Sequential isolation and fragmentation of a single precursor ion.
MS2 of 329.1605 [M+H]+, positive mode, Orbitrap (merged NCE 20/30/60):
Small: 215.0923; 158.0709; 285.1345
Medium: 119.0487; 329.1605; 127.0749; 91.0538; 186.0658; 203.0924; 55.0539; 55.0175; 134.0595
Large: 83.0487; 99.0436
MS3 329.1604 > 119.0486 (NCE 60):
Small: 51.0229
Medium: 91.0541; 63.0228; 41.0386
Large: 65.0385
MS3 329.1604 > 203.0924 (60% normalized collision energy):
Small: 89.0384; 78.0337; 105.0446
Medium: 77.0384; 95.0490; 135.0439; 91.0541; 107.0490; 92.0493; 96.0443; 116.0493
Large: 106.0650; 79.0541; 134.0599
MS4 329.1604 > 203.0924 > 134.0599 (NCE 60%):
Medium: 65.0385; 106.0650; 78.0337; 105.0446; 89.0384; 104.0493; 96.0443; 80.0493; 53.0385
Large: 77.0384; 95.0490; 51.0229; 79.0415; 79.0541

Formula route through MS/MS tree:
C17H21N4O3+ -(C9H14N4O2)-> C8H7O+
C17H21N4O3+ -(C7H10O2)-> C10H11N4O+ -(C2H3N3)-> C8H8NO+
1. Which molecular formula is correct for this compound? C17H20N4O3
2. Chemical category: Organoheterocyclic compounds > Piperidines
3. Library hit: 8-{3-[(1H-1,2,4-TRIAZOL-1-YL)METHYL]BENZOYL}-1,4-DIOXA-8-AZASPIRO[4.5]DECANE
4. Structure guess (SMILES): O=C(c1cccc(Cn2cncn2)c1)N1CCC2(CC1)OCCO2
